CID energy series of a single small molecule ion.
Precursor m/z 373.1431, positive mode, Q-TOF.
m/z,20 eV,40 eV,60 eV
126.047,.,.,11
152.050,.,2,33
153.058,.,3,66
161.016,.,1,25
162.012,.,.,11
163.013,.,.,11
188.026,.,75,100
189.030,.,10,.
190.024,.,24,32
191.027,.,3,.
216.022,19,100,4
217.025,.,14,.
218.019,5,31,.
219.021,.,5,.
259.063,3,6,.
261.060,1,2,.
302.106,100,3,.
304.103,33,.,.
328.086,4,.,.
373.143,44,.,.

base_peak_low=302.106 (C16H17ClN3O+); base_peak_high=188.026 (C11H7ClN+)
{"adduct": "[M+H]+", "fragments": "302.106 C16H17ClN3O+, 216.022 C12H7ClNO+, 188.026 C11H7ClN+, 153.058 C11H7N+, 152.050 C11H6N+", "formula": "C19H21ClN4O2", "smiles": "c1(Cl)ccc(-c2cncc(C(=O)N3CCN(C(=O)NCC)CC3)c2)cc1"}
